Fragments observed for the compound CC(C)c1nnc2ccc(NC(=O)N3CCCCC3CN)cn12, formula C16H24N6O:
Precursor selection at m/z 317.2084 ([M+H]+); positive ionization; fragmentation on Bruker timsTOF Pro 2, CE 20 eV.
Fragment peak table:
|mz|Rel. Int.|Annotation|
|-----|-----|-----|
|98.097|188|C6H12N+|
|108.055|21|C5H6N3+|
|115.123|999|C6H15N2+|
|141.104|108|C7H13N2O+|
|177.113|143|C9H13N4+|
|203.092|316|C10H11N4O+|
|204.100|39|C10H12N4O+|
|300.175|28||
|300.180|185|C16H22N5O+|
|301.174|31|C15H21N6O+|
|317.208|364|C16H25N6O+|
